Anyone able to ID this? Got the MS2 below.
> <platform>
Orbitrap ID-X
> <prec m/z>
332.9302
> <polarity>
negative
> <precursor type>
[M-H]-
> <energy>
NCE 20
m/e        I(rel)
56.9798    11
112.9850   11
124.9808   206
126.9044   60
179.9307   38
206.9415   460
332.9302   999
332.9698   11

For [M-H]- the neutral molecule weighs 332.9302 + 1.0073 = 333.9375.
Elemental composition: C8H7IN4OS, -3.2 ppm, RDBE 7.
Peak-by-peak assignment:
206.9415 C4H4IN2-, loss of C4H2N2OS
126.9044 I-, loss of C8H6N4OS; iodide
124.9808 C4HN2OS-, loss of C4H5IN2
Suggested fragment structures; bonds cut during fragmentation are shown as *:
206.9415 *c1c(I)cnn1C
124.9808 *C(=O)Nc1nccs1
Here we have 4-iodo-1-methyl-N-(1,3-thiazol-2-yl)-1H-pyrazole-5-carboxamide, C8H7IN4OS, whose SMILES is Cn1ncc(I)c1C(=O)Nc1nccs1.
